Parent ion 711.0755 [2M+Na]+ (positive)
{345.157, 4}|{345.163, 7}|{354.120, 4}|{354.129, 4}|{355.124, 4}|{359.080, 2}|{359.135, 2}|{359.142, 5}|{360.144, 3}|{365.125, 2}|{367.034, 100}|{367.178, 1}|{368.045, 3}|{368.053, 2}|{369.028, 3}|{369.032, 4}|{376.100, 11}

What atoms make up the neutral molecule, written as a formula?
C14H11F3N2O3S
MS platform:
Bruker timsTOF Pro 2
Energy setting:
20 eV
CCS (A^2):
253.6
